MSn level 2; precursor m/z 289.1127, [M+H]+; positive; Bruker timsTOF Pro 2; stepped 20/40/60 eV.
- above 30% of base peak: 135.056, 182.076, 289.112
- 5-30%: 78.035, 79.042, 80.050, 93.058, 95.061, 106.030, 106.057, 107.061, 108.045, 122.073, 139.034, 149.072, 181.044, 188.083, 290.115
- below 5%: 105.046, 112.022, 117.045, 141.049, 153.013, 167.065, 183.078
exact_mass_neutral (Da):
288.1045
Which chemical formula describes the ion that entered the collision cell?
C14H17N4OS+
What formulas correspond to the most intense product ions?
182.076 C8H12N3S+, 135.056 C7H7N2O+, 106.030 C6H4NO+
Which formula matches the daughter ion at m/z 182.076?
C8H12N3S+
Which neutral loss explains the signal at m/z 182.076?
C6H5NO
Neutral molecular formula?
C14H16N4OS
Rings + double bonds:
9
Structural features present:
amide; thioether; pyridine; pyrazole
Annotated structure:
Cn1cc(C2CSCCN2C(=O)c2cccnc2)cn1
